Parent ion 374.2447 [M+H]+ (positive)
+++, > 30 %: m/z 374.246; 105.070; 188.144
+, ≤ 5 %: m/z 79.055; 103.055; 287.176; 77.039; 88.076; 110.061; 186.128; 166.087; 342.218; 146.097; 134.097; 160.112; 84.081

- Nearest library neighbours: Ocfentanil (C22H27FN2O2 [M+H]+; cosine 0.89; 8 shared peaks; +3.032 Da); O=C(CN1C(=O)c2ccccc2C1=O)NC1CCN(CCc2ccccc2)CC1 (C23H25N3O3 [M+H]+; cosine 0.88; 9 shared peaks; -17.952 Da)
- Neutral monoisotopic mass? 373.2365
- Provide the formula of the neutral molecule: C21H31N3O3
- Candidate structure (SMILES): COCCN1CC(C(=O)NC2CCN(CCc3ccccc3)CC2)CC1=O
- Identify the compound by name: 1-(2-methoxyethyl)-5-oxo-N-[1-(2-phenylethyl)piperidin-4-yl]pyrrolidine-3-carboxamide
- Which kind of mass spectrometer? Bruker timsTOF Pro 2
- CE: stepped 20/40/60 eV
- Collision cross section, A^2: 190.0
